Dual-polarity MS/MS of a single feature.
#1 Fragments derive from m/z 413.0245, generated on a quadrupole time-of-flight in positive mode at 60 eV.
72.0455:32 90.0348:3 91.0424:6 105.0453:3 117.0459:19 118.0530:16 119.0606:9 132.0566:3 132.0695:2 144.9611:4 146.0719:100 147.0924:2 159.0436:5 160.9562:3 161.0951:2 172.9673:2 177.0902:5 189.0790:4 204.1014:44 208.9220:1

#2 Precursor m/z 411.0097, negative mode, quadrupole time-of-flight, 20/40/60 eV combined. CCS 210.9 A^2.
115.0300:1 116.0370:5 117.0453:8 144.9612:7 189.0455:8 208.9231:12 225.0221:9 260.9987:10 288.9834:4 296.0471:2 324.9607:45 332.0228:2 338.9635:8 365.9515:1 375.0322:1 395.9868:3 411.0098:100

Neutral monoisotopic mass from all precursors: 412.0172 from 413.0245 as [M+H]+; 412.0170 from 411.0097 as [M-H]-.
Q: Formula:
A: C16H14Cl2N4O3S
Q: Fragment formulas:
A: from the [M-H]- precursor, 208.9231 C6H3Cl2O2S-, 144.9612 C6H3Cl2-, 117.0453 C7H5N2-
Q: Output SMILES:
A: CN(C)c1nnc(-c2ccc(NS(=O)(=O)c3ccc(Cl)cc3Cl)cc2)o1
